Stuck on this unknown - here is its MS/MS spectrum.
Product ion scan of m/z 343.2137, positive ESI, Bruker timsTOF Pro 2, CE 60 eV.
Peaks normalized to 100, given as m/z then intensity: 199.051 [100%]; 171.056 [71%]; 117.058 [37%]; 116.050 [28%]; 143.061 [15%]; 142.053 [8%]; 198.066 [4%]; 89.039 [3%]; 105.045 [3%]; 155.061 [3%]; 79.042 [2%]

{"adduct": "[M+H]+", "formula": "C19H26N4O2", "groups": "amide, tertiary amine, pyridine", "smiles": "N(CC(CC)(CC)N(C)C)C(=O)c1ccc(-c2ccncc2)[nH]c1=O"}
